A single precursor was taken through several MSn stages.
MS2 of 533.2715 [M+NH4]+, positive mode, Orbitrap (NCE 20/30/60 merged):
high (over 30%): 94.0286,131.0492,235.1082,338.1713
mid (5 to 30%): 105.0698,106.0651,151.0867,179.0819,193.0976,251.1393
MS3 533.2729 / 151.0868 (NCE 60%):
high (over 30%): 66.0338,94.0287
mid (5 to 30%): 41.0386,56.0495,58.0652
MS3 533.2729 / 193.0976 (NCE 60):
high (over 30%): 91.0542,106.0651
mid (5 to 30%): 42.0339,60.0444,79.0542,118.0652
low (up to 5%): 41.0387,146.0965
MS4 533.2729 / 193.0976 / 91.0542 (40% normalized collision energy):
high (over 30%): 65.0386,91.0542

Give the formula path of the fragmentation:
C25H37N6O7+, minus C17H26N4O6 gives C8H11N2O+
C25H37N6O7+, minus C15H24N4O5 gives C10H13N2O2+, minus C3H6N2O2 gives C7H7+
Formula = C25H33N5O7
Class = Hybrid peptides
Smiles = C(=O)(NC(CC(=O)NC(CC)C(=O)O)c1ccccc1)C(CO)NC(=O)C(CC)NC(=O)c1ccc[nH]1
Name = Asterinin D
Reported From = Aster tataricus
